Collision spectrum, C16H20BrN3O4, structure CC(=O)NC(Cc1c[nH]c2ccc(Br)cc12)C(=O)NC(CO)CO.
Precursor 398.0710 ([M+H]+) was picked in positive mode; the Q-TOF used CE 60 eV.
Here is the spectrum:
130.066:32 (C9H8N+)
131.074:19 (C9H9N+)
157.076:16
158.084:100
207.977:16 (C9H7BrN+)
237.003:12 (C10H10BrN2+)
246.986:9 (C11H8BrN2+)
247.971:10 (C11H7BrNO+)
Collision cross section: 180.6
